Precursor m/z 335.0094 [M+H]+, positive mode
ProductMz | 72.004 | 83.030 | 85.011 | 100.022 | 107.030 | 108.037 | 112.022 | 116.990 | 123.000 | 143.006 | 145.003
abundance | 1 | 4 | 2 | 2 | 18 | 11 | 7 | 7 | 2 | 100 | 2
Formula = C12H12ClFN2O2S2
Fragments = 143.006 C7H5ClF+; 108.037 C7H5F+; 107.030 C7H4F+
Smiles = Cc1cnc(CNS(=O)(=O)Cc2cc(Cl)ccc2F)s1
Instrument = Bruker timsTOF Pro 2
Collision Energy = 60 eV
Ccs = 171.3
